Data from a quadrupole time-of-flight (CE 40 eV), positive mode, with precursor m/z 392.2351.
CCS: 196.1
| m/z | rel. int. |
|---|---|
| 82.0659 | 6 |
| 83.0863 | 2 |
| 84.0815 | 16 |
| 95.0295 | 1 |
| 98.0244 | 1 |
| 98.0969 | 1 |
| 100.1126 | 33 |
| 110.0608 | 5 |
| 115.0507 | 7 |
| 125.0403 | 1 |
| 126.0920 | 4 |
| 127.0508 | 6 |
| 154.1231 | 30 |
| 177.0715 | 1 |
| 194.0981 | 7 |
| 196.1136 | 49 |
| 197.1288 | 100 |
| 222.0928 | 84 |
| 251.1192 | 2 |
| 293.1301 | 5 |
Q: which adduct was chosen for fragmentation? [M+H]+
What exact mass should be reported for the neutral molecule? 391.2271
Give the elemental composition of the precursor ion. C21H31FN3O3+
Propose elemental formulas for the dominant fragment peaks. 222.0928 C12H13FNO2+; 197.1288 C10H17N2O2+; 196.1136 C11H15FNO+; 154.1231 C9H16NO+; 100.1126 C6H14N+
Which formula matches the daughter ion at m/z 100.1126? C6H14N+
Neutral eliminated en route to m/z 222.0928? C9H18N2O
Characteristic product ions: 84.0815 = tetrahydropyridinium (piperidine type)
Top-ranked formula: C21H30FN3O3
How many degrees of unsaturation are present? 8
Moieties: amide, urea, benzene ring, piperidine, pyrrolidine, aryl fluoride
Assigned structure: CC1CCCCN1C(=O)CCNC(=O)N1CCCC1COc1ccc(F)cc1
